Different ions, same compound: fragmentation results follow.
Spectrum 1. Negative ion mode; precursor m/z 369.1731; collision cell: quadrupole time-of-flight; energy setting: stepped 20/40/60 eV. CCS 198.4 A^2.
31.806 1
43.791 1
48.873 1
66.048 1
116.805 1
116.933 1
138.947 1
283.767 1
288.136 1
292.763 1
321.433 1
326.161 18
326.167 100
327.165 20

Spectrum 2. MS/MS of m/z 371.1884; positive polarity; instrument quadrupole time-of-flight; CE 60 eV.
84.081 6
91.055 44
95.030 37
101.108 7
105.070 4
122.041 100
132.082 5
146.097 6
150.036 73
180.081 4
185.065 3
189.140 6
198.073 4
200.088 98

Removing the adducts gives 370.1804 from 369.1731 as [M-H]-; 370.1811 from 371.1884 as [M+H]+.
Assigned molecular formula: C20H23FN4O2
Exercise: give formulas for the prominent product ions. from the [M-H]- precursor, 327.165 C18H20FN4O-, 326.167 C19H21FN3O-
Which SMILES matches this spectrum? NC(=O)N1CCCN(C(C(=O)Nc2ccc(F)cc2)c2ccccc2)CC1
Give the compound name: 4-{[(4-fluorophenyl)carbamoyl](phenyl)methyl}-1,4-diazepane-1-carboxamide
